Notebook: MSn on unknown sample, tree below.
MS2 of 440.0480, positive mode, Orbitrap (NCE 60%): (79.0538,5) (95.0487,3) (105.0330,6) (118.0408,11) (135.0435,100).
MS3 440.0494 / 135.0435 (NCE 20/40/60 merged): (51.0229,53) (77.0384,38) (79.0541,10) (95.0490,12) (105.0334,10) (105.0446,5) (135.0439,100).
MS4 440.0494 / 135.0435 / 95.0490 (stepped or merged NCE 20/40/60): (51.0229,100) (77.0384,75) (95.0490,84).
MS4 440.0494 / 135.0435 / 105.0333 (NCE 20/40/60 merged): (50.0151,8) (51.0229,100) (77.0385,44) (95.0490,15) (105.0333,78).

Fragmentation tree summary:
C22H19BrNO4+, minus C14H12BrNO2 gives C8H7O2+, minus C2O gives C6H7O+
C22H19BrNO4+, minus C14H12BrNO2 gives C8H7O2+, minus CH2O gives C7H5O+
{"adduct": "[M+H]+", "formula": "C22H18BrNO4", "smiles": "O=C(NCc1ccc2c(c1)OCO2)c1ccc(COc2ccc(Br)cc2)cc1"}
